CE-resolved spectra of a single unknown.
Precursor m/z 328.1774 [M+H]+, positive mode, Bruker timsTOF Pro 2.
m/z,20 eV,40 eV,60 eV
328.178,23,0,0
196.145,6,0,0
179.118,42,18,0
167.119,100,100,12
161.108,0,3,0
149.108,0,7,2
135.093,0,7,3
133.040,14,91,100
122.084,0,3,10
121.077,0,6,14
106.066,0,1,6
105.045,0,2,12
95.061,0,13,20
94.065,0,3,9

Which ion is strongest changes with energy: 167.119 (C9H15N2O+) at the low end, 133.040 (C7H5N2O+) at the high end.
Formula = C17H21N5O2
Name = 5-cyano-2-methyl-N-{[(2R,3S)-2-(1-methyl-1H-pyrazol-5-yl)oxan-3-yl]methyl}-1H-pyrrole-3-carboxamide
Smiles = Cc1[nH]c(C#N)cc1C(=O)NCC1CCCOC1c1ccnn1C
